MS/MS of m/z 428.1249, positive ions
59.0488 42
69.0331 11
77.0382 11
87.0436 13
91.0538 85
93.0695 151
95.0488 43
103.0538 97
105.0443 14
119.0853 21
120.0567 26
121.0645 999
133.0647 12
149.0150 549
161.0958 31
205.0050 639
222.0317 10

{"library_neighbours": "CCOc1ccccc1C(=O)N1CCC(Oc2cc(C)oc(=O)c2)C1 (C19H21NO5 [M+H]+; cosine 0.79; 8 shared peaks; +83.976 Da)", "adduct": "[M+H]+", "candidate_formulas": "C15H19F2N9S2 (+0.8 ppm), C16H19ClFN7O4 (+1.2 ppm), C23H22ClNO5 (-2.4 ppm), C14H15F2N9O5 (+2.8 ppm), C16H22ClN7O3S (-4.0 ppm); 111 CHNOPSFCl formulas within 5 ppm", "formula": "C23H22ClNO5", "precursor_ion": "C23H23ClNO5+", "diagnostic_ions": "91.0538 = benzyl/tropylium", "smiles": "CC(C)(Oc1ccc(CCNC(=O)c2ccc(-c3ccc(Cl)cc3)o2)cc1)C(=O)O", "name": "2-[4-(2-{[5-(4-chlorophenyl)-2-furoyl]amino}ethyl)phenoxy]-2-methylpropanoic acid", "instrument": "Orbitrap ID-X", "collision_energy": "NCE 60%"}
